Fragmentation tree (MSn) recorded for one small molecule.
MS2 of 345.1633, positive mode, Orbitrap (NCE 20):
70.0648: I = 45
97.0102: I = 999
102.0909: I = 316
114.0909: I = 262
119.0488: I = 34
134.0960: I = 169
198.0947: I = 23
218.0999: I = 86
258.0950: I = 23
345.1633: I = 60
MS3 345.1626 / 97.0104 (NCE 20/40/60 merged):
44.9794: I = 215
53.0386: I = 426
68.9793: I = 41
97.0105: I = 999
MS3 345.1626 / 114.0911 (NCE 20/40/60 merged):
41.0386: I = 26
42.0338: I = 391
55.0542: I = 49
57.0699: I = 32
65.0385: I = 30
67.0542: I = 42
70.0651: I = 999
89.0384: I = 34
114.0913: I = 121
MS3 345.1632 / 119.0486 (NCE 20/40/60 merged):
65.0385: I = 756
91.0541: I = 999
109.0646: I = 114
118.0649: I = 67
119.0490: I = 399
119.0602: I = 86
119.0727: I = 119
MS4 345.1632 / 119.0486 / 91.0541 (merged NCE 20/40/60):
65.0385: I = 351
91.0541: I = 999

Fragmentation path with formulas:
C19H25N2O2S+, minus C14H20N2O2 gives C5H5S+
C19H25N2O2S+, minus C13H13NOS gives C6H12NO+
C19H25N2O2S+, minus C11H18N2OS gives C8H7O+, minus CO gives C7H7+
ADDUCT: [M+H]+
FORMULA: C19H24N2O2S
SMILES: Cc1ccc(NC(=O)N(Cc2cccs2)C2CCOCC2)cc1C
